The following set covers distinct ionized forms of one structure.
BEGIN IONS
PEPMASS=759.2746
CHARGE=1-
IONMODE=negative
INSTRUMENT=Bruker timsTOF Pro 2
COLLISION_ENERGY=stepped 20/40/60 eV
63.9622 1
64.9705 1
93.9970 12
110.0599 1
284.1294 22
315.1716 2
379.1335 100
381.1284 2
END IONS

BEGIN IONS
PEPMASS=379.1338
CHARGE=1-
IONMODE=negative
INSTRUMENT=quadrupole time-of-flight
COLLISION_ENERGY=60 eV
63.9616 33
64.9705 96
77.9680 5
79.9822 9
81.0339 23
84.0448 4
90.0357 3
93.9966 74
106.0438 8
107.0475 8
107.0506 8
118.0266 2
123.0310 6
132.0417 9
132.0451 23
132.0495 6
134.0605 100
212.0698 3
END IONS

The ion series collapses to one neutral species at 380.1409 from 759.2746 as [2M-H]-, 380.1411 from 379.1338 as [M-H]-.
formula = C18H24N2O5S
fragments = from the [M-H]- precursor, 134.0605 C8H8NO-; 132.0451 C8H6NO-; 93.9966 CH4NO2S-; 64.9705 HO2S-; 63.9616 O2S-
smiles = CCCOc1ccc(CNC(=O)c2cc(S(=O)(=O)NC)oc2C)c(C)c1
